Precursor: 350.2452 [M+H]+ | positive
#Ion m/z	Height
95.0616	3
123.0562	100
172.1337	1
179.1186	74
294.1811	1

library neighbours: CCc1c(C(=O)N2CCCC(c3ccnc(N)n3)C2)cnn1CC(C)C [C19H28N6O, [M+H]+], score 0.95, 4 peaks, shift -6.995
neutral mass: 349.2365
candidate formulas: C19H31N3O3 (+4.0 ppm), C12H28FN9O2 (+8.4 ppm), C19H34ClF2N (+9.0 ppm); 16 CHNOPSFCl formulas within 10 ppm
formula: C19H31N3O3
smiles: CCc1c(C(=O)N2CCC(C(=O)OC)C2C(C)C)cnn1CC(C)C
name: methyl (2S,3S)-1-[5-ethyl-1-(2-methylpropyl)-1H-pyrazole-4-carbonyl]-2-(propan-2-yl)pyrrolidine-3-carboxylate
instrument: Bruker timsTOF Pro 2
collision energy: 40 eV
ccs: 187.6
